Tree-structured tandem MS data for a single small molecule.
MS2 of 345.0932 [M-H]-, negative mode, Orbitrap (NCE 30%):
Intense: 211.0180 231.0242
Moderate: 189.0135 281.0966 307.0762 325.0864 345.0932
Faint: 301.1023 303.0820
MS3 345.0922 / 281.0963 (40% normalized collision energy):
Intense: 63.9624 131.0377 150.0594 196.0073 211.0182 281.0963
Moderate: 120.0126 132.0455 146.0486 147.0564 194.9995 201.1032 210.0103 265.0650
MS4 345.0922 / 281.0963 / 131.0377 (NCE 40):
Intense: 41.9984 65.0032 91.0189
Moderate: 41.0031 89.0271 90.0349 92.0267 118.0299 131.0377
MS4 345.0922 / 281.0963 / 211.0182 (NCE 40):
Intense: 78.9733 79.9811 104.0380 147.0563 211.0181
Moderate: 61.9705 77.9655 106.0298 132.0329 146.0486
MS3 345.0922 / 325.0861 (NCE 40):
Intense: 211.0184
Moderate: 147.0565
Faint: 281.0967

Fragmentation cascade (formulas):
C14H18FN2O5S-, minus CHFO2 gives C13H17N2O3S-, minus C5H12NO2S gives C8H5NO-
C14H18FN2O5S-, minus CHFO2 gives C13H17N2O3S-, minus C5H10 gives C8H7N2O3S-
C14H18FN2O5S-, minus FH gives C14H17N2O5S-
What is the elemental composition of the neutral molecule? C14H19FN2O5S
Structure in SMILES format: CC(=O)Nc1cc(S(=O)(=O)NC(C)(C)CCC(=O)O)ccc1F
